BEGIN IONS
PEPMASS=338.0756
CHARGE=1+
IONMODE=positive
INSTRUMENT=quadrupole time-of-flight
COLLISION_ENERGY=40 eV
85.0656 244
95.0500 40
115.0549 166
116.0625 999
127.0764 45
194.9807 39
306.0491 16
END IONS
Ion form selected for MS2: [M+H]+. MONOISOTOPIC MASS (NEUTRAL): 337.0677. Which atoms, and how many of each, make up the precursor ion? C16H21BrNO2+. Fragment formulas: 116.0625 C9H8+; 115.0549 C9H7+; 85.0656 C5H9O+. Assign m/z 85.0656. C5H9O+. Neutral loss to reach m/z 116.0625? C7H13BrNO2. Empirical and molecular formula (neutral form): C16H20BrNO2. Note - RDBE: 7. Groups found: amide, methoxy, benzene ring, aryl bromide. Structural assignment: O=C(NC1CC1c1ccccc1Br)C1(CCOC)CC1.
